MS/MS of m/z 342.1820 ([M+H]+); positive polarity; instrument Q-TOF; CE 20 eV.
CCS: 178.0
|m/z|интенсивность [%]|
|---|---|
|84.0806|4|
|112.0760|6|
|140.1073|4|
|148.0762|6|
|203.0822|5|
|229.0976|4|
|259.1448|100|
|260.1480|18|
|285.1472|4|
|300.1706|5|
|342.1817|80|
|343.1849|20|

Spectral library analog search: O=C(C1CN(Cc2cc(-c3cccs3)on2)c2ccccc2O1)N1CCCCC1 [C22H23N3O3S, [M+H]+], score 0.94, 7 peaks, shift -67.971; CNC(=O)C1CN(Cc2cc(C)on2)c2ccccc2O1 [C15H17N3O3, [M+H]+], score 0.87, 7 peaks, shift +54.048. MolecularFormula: C19H23N3O3. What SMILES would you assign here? Cc1cc(CN2CC(C(=O)N3CCCCC3)Oc3ccccc32)no1.
